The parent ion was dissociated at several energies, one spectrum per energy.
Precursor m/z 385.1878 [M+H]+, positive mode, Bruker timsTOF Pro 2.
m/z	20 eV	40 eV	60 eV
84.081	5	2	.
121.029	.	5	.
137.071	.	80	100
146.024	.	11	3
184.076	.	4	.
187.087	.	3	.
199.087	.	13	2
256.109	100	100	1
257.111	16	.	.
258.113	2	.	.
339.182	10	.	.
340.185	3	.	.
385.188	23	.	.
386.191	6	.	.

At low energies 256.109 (C14H14N3O2+) dominates the spectrum; 137.071 (C7H9N2O+) does so at high energies.
1. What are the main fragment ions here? 339.182 C19H23N4O2+, 256.109 C14H14N3O2+, 199.087 C12H11N2O+, 146.024 C8H4NO2+, 137.071 C7H9N2O+
2. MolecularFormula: C20H24N4O4
3. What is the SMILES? Cc1nn(C)c(C)c1C(=O)Nc1cccc(C(=O)N2CCCCC2C(=O)O)c1
